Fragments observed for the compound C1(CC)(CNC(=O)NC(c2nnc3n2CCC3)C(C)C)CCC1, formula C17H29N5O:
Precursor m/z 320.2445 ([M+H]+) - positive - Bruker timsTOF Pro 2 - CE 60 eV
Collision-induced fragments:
intense [above 30% of base peak]: m/z 110.072 [C5H8N3+], 164.119 [C9H14N3+]
moderate [5-30%]: m/z 72.081 [C4H10N+], 82.040 [C3H4N3+], 109.064 [C7H9O+], 122.072 [C6H8N3+], 123.079 [C8H11O+], 136.075 [C8H10NO+], 136.088 [C7H10N3+], 149.095
faint [below 5%]: m/z 68.050 [C4H6N+], 82.065 [C5H8N+], 124.087 [C6H10N3+]
